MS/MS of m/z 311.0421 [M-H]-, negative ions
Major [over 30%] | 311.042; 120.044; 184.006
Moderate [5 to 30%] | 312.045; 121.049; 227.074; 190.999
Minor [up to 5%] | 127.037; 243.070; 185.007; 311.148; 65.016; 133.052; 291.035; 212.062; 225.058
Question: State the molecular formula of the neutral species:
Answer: C12H10F2N4O2S
Question: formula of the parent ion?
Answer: C12H9F2N4O2S-
Question: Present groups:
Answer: nitrile, sulfonamide, benzene ring, pyrazole, aryl fluoride
Question: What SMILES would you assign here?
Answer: Cc1n[nH]c(NS(=O)(=O)Cc2ccc(F)cc2F)c1C#N
Question: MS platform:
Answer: Bruker timsTOF Pro 2
Question: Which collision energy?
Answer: stepped 20/40/60 eV
Question: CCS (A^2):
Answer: 159.7
